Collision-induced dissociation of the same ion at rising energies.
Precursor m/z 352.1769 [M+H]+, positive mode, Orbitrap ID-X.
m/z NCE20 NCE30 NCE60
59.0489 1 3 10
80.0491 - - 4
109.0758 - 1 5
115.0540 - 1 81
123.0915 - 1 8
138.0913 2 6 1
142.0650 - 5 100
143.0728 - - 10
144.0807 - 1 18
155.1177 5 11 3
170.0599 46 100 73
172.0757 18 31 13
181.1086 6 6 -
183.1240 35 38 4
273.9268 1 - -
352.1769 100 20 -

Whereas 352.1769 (C19H22N5O2+) is the most intense fragment under gentle conditions, 142.0650 (C10H8N+) prevails under harsh ones.
Provide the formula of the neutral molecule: C19H21N5O2
Identify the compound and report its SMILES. c1cccc2c(C)c(C(=O)N3CCc4c(nnn4CCOC)C3)cnc12
